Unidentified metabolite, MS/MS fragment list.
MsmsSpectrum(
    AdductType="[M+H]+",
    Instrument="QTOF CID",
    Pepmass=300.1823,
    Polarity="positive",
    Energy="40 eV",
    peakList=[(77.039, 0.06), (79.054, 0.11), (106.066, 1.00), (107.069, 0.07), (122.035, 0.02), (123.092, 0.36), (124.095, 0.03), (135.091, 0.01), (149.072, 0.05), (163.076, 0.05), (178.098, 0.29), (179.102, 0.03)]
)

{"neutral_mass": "299.1746", "fragments": "178.098 C9H12N3O+, 123.092 C7H11N2+, 106.066 C7H8N+", "formula": "C16H21N5O", "groups": "urea; pyridine; pyrimidine", "smiles": "Cc1cccc(CNC(=O)Nc2cnc(C(C)(C)C)nc2)n1"}
